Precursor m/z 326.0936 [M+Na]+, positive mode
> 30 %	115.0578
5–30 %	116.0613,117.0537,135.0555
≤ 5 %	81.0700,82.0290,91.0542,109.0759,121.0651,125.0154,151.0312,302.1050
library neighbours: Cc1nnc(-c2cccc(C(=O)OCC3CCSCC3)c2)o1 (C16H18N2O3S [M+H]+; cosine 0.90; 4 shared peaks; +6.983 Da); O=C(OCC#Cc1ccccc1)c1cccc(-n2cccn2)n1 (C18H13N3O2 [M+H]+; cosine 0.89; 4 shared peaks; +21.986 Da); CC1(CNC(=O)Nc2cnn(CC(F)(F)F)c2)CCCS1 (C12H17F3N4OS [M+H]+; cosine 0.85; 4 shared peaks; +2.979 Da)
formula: C15H17N3O2S
fragments: 115.0578 C6H11S+
groups: ester; thioether; pyridine; pyrazole
name: (thian-4-yl)methyl 6-(1H-pyrazol-1-yl)pyridine-2-carboxylate
smiles: O=C(OCC1CCSCC1)c1cccc(-n2cccn2)n1
instrument: Bruker timsTOF Pro 2
collision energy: 40 eV
ccs: 180.5
